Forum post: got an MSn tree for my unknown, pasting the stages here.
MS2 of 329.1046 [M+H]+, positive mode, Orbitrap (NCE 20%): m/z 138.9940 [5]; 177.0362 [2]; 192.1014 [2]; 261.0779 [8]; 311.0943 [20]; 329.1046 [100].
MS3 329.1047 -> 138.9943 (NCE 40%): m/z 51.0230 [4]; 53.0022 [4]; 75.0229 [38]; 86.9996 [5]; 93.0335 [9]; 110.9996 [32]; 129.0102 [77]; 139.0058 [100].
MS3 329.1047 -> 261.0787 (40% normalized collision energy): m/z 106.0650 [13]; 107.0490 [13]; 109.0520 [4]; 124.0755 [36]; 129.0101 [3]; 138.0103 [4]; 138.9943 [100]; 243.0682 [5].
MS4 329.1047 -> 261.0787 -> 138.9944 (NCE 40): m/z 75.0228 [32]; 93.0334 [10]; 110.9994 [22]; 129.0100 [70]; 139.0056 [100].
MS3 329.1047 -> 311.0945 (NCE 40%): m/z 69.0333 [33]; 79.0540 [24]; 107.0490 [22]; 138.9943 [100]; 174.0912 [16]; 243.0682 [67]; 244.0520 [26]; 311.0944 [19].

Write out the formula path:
C18H18ClN2O2+ -(C11H14N2O)-> C7H4ClO+
C18H18ClN2O2+ -(C4H4O)-> C14H14ClN2O+ -(C7H10N2)-> C7H4ClO+
C18H18ClN2O2+ -(H2O)-> C18H16ClN2O+
Formula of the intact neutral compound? C18H17ClN2O2. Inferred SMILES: Cc1c(NC(=O)c2cccc(Cl)c2)cccc1NC(=O)C1CC1.
